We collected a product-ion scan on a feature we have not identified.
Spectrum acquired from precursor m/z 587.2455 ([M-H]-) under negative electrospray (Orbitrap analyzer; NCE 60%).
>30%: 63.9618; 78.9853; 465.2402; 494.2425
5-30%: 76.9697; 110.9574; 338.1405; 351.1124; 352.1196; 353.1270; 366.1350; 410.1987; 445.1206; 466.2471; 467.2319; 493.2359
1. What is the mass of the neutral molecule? 588.2530
2. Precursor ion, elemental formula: C28H36FN6O5S-
3. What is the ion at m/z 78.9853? CH3O2S-
4. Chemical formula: C28H37FN6O5S
5. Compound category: Diazines / Pyrimidines and pyrimidine derivatives
6. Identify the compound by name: linperlisib
7. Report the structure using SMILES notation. c1c(F)cc(CN2CCC(C(C)(C)O)CC2)c2nc(N3CCOCC3)nc(-c3cnc(OC)c(NS(C)(=O)=O)c3)c12
